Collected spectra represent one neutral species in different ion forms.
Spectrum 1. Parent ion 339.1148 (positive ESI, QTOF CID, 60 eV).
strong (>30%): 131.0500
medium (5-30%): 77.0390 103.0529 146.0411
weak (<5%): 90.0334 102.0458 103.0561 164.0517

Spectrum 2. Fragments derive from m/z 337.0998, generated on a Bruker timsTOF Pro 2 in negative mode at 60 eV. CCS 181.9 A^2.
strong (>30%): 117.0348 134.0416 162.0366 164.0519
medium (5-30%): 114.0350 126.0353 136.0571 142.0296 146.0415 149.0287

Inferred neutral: 338.1075 from 339.1148 as [M+H]+, 338.1071 from 337.0998 as [M-H]-
{"formula": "C19H15FN2O3", "fragments": "from the [M-H]- precursor, 164.0519 C9H7FNO-, 162.0366 C9H5FNO-, 149.0287 C8H4FNO-, 134.0416 C8H5FN-, 117.0348 C8H5O-", "smiles": "O=C1CC(C(=O)NCc2cc3ccccc3o2)c2ccc(F)cc2N1"}
